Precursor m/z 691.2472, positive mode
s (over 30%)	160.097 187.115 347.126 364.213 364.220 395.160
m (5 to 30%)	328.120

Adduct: [2M+H]+
Neutral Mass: 345.1188
Formula: C16H18F3NO4
Fragments: 160.097 C7H14NO3+
Smiles: O=C(O)CN(C(=O)Cc1ccccc1C(F)(F)F)C1CCOCC1
Instrument: Bruker timsTOF Pro 2
Collision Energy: 40 eV
Ccs: 250.5
